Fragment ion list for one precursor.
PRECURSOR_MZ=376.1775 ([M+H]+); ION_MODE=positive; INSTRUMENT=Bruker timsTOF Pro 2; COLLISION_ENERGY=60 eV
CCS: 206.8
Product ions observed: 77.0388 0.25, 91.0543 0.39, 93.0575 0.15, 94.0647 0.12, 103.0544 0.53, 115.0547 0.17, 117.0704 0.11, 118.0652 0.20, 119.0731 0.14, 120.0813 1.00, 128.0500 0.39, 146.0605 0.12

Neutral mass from [M+H]+: 376.1775 - 1.0073 = 375.1702 Da.
Accurate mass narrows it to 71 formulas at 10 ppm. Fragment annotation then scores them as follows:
C18H22FN5O3 -1.2 ppm, 100%
C21H21N5O2 +1.9 ppm, 100%
C16H22ClN9 +4.1 ppm, 100%
C20H25NO6 +5.4 ppm, 100%
Fragment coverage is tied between C21H21N5O2 and C16H22ClN9; the assignment is C21H21N5O2 (+1.9 ppm, RDBE 14).
Subformula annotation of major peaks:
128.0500 C9H6N+, loss of C12H16N4O2
120.0813 C8H10N+, loss of C13H12N4O2
119.0731 C8H9N+, loss of C13H13N4O2
118.0652 C8H8N+, loss of C13H14N4O2
115.0547 C9H7+, loss of C12H15N5O2
103.0544 C8H7+, loss of C13H15N5O2
93.0575 C6H7N+, loss of C15H15N4O2
91.0543 C7H7+, loss of C14H15N5O2; benzyl/tropylium
77.0388 C6H5+, loss of C15H17N5O2; phenyl
Fragment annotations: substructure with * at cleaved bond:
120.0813 *NC(C)c1ccc(*)cc1
119.0731 *NC(C)c1ccc(*)cc1
118.0652 *NC(C)c1ccc(*)cc1
115.0547 *c1ccc2c(c1)CCC2
Structure: CC(NC(=O)c1ccc2c(c1)CCC2)c1ccc(-n2cc(C(N)=O)nn2)cc1 (C21H21N5O2).
